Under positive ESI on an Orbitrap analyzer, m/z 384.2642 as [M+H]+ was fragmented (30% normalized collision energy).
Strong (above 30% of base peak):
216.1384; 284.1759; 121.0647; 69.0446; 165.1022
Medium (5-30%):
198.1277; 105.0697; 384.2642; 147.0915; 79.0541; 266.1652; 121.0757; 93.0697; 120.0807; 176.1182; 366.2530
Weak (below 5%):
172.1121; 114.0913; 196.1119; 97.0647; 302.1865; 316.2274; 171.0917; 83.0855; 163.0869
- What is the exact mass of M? 383.2573
- Proposed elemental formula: C23H33N3O2
- Assign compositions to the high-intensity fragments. 284.1759 C17H22N3O+, 216.1384 C14H18NO+, 121.0647 C8H9O+
- The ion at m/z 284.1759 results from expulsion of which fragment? C6H12O
- Equivalents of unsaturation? 9
- Please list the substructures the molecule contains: alcohol; secondary amine; benzene ring; pyrazole
- In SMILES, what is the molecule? OC1CC(Cn2cccn2)CC1NCc1ccccc1COC1CCCCC1
- So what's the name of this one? rac-(1R,2R)-2-[({2-[(cyclohexyloxy)methyl]phenyl}methyl)amino]-4-[(1H-pyrazol-1-yl)methyl]cyclopentan-1-ol
